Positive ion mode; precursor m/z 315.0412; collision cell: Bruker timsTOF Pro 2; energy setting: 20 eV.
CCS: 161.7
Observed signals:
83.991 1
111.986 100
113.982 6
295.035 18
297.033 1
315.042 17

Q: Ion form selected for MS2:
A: [M+H]+
Q: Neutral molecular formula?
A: C13H9F3N2O2S
Q: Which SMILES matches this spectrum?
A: c1c(C(F)(F)F)ccc2c1N(C(=O)c1cscn1)CCO2
